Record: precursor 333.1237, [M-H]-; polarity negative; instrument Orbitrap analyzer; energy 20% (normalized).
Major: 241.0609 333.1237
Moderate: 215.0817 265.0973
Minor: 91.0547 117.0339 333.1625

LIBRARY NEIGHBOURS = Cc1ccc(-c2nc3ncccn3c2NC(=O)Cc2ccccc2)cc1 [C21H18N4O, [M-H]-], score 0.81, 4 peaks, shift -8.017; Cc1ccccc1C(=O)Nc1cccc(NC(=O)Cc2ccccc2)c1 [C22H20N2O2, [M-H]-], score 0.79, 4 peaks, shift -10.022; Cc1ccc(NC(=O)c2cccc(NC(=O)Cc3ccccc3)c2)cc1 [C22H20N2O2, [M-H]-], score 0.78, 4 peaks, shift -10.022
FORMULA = C20H18N2O3
FRAGMENTS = 265.0973 C16H13N2O2-; 241.0609 C13H9N2O3-; 215.0817 C12H11N2O2-
SMILES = Cc1ccc(NC(=O)c2ccco2)cc1NC(=O)Cc1ccccc1
